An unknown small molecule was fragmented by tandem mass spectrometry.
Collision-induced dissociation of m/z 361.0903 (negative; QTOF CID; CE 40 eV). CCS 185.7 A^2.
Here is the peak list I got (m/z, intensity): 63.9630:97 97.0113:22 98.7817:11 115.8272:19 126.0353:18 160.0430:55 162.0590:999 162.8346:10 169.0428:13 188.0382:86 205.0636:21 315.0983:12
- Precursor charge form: [M+HCOO]-
- Monoisotopic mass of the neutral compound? 316.0915
- What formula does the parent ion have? C14H21N2O5S2-
- List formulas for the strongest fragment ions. 188.0382 C7H10NO3S-; 162.0590 C6H12NO2S-; 160.0430 C6H10NO2S-; 63.9630 O2S-
- Give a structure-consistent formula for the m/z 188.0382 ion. C7H10NO3S-
- Neutral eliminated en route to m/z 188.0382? C7H11NO2S
- Empirical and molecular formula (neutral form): C13H20N2O3S2
- Double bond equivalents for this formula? 5
- Moieties: urea, thiophene
- Tentative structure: Cc1ccsc1CNC(=O)NCC1CCS(=O)(=O)CC1
